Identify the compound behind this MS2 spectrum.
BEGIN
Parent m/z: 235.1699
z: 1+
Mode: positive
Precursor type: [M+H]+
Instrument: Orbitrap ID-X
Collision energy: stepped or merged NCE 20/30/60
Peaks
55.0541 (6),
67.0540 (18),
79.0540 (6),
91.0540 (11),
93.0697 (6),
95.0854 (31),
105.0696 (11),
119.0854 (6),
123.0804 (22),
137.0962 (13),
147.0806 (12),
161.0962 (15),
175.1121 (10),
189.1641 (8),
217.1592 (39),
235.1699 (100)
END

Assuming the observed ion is [M+H]+, M is 235.1699 - 1.0073 = 234.1626 Da.
Note: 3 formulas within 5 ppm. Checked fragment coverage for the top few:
C8H22N6S -0.2 ppm, 26%
C12H23FO3 -2.1 ppm, 25%
C15H22O2 +2.7 ppm, 100%
C15H22O2 accounts for m/z 217.1592 as C15H21O+, something the runner-up C8H22N6S cannot do.
Record: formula C15H22O2; mass accuracy +2.7 ppm; RDBE 5; chosen by fragment support.
Key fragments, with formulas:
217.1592 C15H21O+, loss of water (H2O)
161.0962 C11H13O+, loss of C4H10O
123.0804 C8H11O+, loss of C7H12O
95.0854 C7H11+, loss of C8H12O2
67.0540 C5H7+, loss of C10H16O2
Putative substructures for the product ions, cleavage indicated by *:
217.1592 *C(=O)C1=CC2CC(C)(C)CC23C(C)CCC13
67.0540 *CC(C)(C)C*
The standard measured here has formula C15H22O2 and structure CC1CCC2C(C(=O)O)=CC3CC(C)(C)CC132.
